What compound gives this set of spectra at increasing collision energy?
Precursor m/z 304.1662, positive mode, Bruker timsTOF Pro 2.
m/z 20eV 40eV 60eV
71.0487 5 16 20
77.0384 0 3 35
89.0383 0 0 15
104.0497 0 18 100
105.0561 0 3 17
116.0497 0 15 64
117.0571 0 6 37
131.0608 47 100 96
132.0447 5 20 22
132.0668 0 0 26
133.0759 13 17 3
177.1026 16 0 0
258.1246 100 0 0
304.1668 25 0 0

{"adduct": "[M+H]+", "fragments": "258.1246 C14H16N3O2+; 177.1026 C10H13N2O+; 133.0759 C8H9N2+; 131.0608 C8H7N2+; 89.0383 C7H5+; 77.0384 C6H5+; 71.0487 C4H7O+", "formula": "C16H21N3O3", "name": "1-[(2S,3S)-2-{3-[2-(ethoxymethyl)phenyl]-1,2,4-oxadiazol-5-yl}oxolan-3-yl]methanamine", "smiles": "n1oc(C2OCCC2CN)nc1-c1ccccc1COCC"}
